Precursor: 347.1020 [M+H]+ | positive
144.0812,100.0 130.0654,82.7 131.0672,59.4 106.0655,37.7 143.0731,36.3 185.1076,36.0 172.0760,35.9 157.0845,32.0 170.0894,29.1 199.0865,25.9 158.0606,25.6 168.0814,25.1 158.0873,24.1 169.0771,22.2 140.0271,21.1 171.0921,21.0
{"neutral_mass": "346.0945", "candidate_formulas": "C15H15ClN6O2 (+0.6 ppm), C15H17F3N2O2S (-4.5 ppm), C8H11F5N8O2 (+6.4 ppm); 102 CHNOPSFCl formulas within 10 ppm", "formula": "C15H15ClN6O2", "fragments": "144.0812 C10H10N+, 130.0654 C9H8N+, 106.0655 C7H8N+", "smiles": "Cc1noc(Cl)c1CCC(=O)Nc1cccc(Cc2nn[nH]n2)c1", "instrument": "Bruker timsTOF Pro 2", "collision_energy": "40 eV", "ccs": "170.8"}
